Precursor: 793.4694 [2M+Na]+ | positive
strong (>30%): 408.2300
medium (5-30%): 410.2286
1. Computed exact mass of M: 385.2399
2. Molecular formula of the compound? C19H35N3O3S
3. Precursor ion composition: C38H70N6NaO6S2+
4. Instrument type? Bruker timsTOF Pro 2
5. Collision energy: 40 eV
6. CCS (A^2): 279.7
